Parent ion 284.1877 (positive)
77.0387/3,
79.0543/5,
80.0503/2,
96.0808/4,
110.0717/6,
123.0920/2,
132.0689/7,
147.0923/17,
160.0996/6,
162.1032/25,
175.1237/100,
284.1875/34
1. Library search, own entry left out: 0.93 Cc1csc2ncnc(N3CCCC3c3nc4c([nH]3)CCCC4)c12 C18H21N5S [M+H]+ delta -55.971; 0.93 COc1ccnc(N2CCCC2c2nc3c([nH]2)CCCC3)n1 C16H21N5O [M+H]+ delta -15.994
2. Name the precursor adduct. [M+H]+
3. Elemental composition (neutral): C16H21N5
4. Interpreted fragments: 175.1237 C11H15N2+, 162.1032 C9H12N3+, 160.0996 C10H12N2+, 147.0923 C9H11N2+, 132.0689 C8H8N2+
5. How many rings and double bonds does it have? 9
6. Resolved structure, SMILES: Cc1cc(N2CCCC2c2nc3c([nH]2)CCCC3)ncn1
7. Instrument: Bruker timsTOF Pro 2
8. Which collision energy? 20/40/60 eV combined
9. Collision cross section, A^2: 170.3
